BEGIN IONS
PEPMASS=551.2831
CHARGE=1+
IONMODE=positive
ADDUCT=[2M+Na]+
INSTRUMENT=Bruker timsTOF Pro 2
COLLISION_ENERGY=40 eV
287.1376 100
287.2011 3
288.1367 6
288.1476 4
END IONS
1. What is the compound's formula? C14H20N2O3
